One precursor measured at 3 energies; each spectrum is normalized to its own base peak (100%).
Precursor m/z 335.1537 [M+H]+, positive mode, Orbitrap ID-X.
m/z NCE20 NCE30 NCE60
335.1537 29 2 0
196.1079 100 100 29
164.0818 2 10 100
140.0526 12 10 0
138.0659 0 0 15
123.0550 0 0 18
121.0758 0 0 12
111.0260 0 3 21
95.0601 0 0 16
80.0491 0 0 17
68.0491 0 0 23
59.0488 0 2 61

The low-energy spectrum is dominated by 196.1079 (C9H14N3O2+), the high-energy spectrum by 164.0818 (C8H10N3O+).
{"fragments": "196.1079 C9H14N3O2+; 164.0818 C8H10N3O+; 140.0526 C7H10NS+; 138.0659 C6H8N3O+; 123.0550 C6H7N2O+; 121.0758 C7H9N2+; 111.0260 C6H7S+; 95.0601 C5H7N2+", "formula": "C16H22N4O2S", "smiles": "COCCn1nc(C)c(NC(=O)N2CCc3sccc3C2)c1C"}
